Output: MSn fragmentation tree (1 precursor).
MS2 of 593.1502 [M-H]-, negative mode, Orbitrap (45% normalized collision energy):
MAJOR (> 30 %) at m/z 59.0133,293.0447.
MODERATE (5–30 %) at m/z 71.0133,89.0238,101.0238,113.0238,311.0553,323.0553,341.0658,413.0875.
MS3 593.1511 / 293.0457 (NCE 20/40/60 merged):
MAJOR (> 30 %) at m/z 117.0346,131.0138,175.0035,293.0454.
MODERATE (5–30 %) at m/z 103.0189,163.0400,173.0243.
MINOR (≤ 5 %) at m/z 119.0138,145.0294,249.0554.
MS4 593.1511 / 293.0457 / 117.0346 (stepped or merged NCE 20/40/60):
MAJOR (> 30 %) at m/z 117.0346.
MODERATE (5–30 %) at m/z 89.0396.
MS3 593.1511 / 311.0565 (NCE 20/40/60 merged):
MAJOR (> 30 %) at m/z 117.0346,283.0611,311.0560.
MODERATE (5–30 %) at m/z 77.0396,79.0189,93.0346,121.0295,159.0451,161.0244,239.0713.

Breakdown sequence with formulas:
C27H29O15-, minus C10H20O10 gives C17H9O5-
C27H29O15-, minus C10H18O9 gives C17H11O6-
Determine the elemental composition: C27H30O15
2D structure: O=c1cc(-c2ccc(O)cc2)oc2cc(O)c(C3OC(CO)C(O)C(O)C3OC3OC(CO)C(O)C(O)C3O)c(O)c12
Proposed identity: Meloside A
